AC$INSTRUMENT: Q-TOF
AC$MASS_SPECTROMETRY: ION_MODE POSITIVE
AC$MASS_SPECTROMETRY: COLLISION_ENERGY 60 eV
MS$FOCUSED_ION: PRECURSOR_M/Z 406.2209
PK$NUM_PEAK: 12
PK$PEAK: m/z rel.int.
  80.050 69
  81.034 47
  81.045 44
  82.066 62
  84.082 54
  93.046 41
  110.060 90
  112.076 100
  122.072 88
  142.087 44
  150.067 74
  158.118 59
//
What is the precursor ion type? [M+H]+. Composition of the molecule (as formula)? C18H27N7O4. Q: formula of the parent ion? C18H28N7O4+. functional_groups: ester, amide, piperidine. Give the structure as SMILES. CCOC(=O)C1CCN(C(=O)CN(C)C(=O)C2=C(C)N(C)c3nnnn3C2)CC1.
